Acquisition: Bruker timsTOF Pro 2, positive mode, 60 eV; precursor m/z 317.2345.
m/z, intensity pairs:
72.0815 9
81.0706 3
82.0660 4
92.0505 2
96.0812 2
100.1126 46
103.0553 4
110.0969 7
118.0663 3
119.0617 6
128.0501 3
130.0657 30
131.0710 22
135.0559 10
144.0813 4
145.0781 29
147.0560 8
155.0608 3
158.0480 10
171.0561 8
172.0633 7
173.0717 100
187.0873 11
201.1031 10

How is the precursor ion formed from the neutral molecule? [M+H]+. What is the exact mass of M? 316.2263. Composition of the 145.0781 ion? C9H9N2+. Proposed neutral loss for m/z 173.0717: C8H20N2. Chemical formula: C18H28N4O. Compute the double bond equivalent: 7. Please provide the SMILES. CCN(CC)CCN1CCC(n2c(=O)[nH]c3ccccc32)CC1.
